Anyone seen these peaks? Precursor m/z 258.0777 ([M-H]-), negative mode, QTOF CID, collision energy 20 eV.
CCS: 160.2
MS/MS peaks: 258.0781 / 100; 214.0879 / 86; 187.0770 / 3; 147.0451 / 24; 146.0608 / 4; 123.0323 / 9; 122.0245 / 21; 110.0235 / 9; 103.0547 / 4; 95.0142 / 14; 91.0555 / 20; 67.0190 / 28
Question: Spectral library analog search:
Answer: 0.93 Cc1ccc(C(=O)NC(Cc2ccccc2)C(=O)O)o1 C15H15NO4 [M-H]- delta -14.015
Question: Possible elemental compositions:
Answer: C7H13N7O2S (-0.6 ppm), C14H13NO4 (+2.0 ppm), C8H15F2NO6 (-6.8 ppm); 21 CHNOPSFCl formulas within 10 ppm
Question: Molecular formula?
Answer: C14H13NO4
Question: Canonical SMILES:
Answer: O=C(NC(Cc1ccccc1)C(=O)O)c1ccco1
